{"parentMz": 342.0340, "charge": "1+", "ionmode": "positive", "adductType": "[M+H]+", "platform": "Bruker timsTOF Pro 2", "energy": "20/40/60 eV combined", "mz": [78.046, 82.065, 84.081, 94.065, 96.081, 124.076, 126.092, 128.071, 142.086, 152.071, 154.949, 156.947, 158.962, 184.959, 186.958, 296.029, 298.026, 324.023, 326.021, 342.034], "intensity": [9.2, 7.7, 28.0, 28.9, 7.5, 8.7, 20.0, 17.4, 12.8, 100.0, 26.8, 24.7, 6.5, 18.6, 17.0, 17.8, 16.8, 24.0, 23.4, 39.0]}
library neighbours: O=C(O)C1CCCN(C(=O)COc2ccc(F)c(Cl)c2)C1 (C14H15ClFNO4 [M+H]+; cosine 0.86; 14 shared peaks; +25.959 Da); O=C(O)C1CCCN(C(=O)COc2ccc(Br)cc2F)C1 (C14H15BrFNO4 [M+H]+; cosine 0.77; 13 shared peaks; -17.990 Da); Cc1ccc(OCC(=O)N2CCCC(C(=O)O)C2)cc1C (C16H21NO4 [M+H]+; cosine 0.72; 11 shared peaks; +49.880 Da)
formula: C14H16BrNO4
fragments: 324.023 C14H15BrNO3+; 154.949 C6H4Br+; 152.071 C8H10NO2+; 94.065 C6H8N+; 84.081 C5H10N+
diagnostic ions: 84.081 = tetrahydropyridinium (piperidine type)
smiles: O=C(O)C1CCCN(C(=O)COc2cccc(Br)c2)C1
